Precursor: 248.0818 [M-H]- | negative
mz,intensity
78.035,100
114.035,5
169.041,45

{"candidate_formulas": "C10H11F4N3 (+0.7 ppm), C7H12F5N3O (-3.9 ppm), C15H11N3O (-4.6 ppm), C5H14F3N5OS (+7.9 ppm); 12 CHNOPSFCl formulas within 10 ppm", "formula": "C15H11N3O", "smiles": "O=C(Nc1cccc2ncccc12)c1cccnc1", "instrument": "Bruker timsTOF Pro 2", "collision_energy": "60 eV", "ccs": "155.4"}
